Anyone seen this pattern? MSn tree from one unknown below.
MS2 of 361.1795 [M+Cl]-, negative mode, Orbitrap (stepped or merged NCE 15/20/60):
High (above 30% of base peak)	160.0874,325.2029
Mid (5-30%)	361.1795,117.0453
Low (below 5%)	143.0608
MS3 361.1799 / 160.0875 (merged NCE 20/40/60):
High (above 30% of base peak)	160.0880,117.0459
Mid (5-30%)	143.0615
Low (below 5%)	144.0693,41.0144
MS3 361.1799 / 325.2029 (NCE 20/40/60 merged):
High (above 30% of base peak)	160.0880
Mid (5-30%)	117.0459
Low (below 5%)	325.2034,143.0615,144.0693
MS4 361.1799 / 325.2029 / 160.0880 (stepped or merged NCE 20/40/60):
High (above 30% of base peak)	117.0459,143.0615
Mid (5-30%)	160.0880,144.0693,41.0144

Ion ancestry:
C19H26ClN4O-, minus C10H16ClNO gives C9H10N3-
C19H26ClN4O-, minus ClH gives C19H25N4O-, minus C10H15NO gives C9H10N3-
Formula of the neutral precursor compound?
C19H26N4O
Putative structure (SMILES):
CC(NC(=O)NC1CCC2CCCC2C1)c1nc2ccccc2[nH]1
